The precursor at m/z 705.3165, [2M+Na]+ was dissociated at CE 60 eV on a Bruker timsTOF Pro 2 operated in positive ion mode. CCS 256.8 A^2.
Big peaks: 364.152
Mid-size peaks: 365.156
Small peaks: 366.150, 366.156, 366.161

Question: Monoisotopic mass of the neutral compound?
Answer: 341.1627
Question: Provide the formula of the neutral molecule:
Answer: C20H23NO4
